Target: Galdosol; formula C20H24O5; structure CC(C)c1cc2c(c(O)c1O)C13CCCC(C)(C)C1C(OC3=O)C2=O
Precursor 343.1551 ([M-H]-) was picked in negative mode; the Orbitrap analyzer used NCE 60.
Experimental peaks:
picco 216.0785 int. 48 (C13H12O3-); picco 227.0707 int. 15 (C14H11O3-); picco 228.0785 int. 17 (C14H12O3-); picco 242.0940 int. 19 (C15H14O3-); picco 243.1017 int. 93 (C15H15O3-); picco 256.1094 int. 25 (C16H16O3-); picco 283.1325 int. 18 (C18H19O3-); picco 299.1636 int. 100 (C19H23O3-).
